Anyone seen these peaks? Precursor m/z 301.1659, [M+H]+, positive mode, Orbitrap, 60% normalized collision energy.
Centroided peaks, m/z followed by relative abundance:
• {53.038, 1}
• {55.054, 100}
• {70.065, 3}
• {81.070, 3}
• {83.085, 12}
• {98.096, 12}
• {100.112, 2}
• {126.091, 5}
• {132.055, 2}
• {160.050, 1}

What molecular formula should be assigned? C16H20N4O2. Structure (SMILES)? C1CCCN(C(=O)Nc2ccccc2-c2noc(C)n2)CC1.
